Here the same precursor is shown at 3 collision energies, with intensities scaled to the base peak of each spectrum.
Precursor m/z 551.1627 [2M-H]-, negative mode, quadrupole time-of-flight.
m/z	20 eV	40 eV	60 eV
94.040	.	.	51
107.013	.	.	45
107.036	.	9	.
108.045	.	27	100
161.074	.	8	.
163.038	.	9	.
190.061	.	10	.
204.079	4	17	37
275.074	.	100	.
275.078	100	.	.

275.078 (C12H11N4O4-) rules the low-energy spectrum, and 108.045 (C6H6NO-) rules the high-energy one.
FRAGMENTS	275.078 C12H11N4O4-; 108.045 C6H6NO-; 107.013 C6H3O2-; 94.040 C4H4N3-
FORMULA	C12H12N4O4
SMILES	O=C(O)Cn1cc(NC(=O)c2cc(C3CC3)on2)cn1
